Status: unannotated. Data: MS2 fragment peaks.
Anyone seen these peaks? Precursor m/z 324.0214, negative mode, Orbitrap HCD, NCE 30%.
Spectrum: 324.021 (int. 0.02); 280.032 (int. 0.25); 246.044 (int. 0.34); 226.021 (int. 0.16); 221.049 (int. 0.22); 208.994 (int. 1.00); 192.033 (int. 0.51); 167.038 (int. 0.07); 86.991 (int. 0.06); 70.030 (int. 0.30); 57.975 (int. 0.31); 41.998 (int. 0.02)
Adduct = [M-H]-
Formula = C13H12ClN3O3S
Smiles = CC(=NNC1=NC(=O)C(CC(=O)O)S1)c1ccc(Cl)cc1
